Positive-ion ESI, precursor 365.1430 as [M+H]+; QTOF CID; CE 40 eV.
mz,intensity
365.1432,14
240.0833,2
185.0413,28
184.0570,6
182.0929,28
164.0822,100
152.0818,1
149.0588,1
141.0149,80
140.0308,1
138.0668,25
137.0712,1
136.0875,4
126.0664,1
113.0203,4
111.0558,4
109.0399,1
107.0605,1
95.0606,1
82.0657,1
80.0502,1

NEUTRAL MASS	364.1347
PRECURSOR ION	C17H19F2N4O3+
FRAGMENTS	185.0413 C9H7F2O2+, 184.0570 C9H8F2NO+, 182.0929 C8H12N3O2+, 164.0822 C8H10N3O+, 141.0149 C7H3F2O+, 136.0875 C7H10N3+, 113.0203 C6H3F2+, 111.0558 C5H7N2O+
FORMULA	C17H18F2N4O3
RDBE	10
GROUPS	amide; aniline nitrogen; benzene ring; morpholine; aryl fluoride
NAME	3-({[4-(2,3-difluorobenzoyl)morpholin-2-yl]methyl}amino)-1-methyl-1,2-dihydropyrazin-2-one
SMILES	Cn1ccnc(NCC2CN(C(=O)c3cccc(F)c3F)CCO2)c1=O
